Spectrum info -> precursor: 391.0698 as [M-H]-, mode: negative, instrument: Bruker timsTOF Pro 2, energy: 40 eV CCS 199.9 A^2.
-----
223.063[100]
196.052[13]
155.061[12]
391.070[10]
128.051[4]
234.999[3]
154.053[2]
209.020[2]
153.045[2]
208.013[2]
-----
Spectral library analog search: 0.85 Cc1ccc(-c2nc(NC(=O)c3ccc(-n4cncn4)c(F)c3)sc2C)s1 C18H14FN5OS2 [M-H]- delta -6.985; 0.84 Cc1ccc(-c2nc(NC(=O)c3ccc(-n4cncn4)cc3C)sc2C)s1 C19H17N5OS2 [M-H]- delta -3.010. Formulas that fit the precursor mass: C20H16N4OS2 (+1.3 ppm), C11H16N6O8S (+5.2 ppm), C24H18ClFS (-7.9 ppm); 203 CHNOPSFCl formulas within 10 ppm. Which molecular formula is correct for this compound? C20H16N4OS2. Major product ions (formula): 196.052 C11H6N3O-, 155.061 C10H7N2-. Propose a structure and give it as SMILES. Cc1ccc(-c2nc(NC(=O)c3ccccc3-c3cncnc3)sc2C)s1.
